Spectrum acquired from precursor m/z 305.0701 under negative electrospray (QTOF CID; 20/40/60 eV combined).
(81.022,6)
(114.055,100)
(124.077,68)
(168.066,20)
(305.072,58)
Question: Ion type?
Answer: [M-H]-
Question: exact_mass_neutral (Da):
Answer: 306.0771
Question: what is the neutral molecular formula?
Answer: C15H15ClN2O3
Question: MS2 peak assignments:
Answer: 114.055 C5H8NO2-
Question: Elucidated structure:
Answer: c1cc(-c2cc(CN3CCCC3C(=O)O)on2)ccc1Cl
